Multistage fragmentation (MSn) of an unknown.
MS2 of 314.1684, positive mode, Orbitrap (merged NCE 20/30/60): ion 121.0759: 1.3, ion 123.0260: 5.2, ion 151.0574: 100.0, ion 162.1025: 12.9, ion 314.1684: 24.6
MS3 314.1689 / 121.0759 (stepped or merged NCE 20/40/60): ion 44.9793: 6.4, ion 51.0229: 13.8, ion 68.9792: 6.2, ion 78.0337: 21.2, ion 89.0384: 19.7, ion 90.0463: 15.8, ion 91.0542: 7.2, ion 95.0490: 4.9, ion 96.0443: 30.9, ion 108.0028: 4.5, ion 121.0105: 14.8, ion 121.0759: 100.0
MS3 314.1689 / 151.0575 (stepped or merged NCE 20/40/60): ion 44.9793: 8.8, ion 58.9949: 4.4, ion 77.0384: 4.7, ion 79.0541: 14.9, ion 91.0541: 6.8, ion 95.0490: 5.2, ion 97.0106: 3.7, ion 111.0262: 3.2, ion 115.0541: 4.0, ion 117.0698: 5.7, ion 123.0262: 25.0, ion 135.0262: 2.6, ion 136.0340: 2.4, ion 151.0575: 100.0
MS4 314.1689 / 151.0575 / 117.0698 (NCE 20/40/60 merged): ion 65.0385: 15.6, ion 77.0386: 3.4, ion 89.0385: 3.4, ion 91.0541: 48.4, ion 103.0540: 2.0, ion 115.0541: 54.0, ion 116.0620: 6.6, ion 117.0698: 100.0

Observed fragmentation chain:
C18H24N3S+, minus C11H15NS gives C7H9N2+
C18H24N3S+, minus C9H13N3 gives C9H11S+, minus H2S gives C9H9+
Question: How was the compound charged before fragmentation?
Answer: [M+H]+
Question: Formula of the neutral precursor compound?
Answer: C18H23N3S
Question: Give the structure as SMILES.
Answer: c1ccc(N2CCN(Cc3csc4c3CCCC4)CC2)nc1
Question: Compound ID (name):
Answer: 1-(PYRIDIN-2-YL)-4-[(4,5,6,7-TETRAHYDRO-1-BENZOTHIOPHEN-3-YL)METHYL]PIPERAZINE
